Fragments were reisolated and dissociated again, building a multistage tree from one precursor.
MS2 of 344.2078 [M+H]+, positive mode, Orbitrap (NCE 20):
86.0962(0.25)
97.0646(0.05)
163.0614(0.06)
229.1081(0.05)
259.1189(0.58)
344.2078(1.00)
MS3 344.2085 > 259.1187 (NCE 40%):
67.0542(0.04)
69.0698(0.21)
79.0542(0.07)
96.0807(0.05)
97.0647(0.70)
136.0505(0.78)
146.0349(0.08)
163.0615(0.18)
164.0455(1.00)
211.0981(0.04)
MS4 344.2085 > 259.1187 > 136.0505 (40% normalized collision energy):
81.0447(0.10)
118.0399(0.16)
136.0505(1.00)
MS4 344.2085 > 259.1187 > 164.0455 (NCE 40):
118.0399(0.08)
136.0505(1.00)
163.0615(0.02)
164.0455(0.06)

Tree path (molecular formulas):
C18H26N5O2+ -(C5H11N)-> C13H15N4O2+
Empirical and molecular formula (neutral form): C18H25N5O2. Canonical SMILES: O=C(NCC1(N2CCCCC2)CCOCC1)c1ccc2[nH]cnc2n1. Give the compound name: N-{[4-(piperidin-1-yl)oxan-4-yl]methyl}-3H-imidazo[4,5-b]pyridine-5-carboxamide.
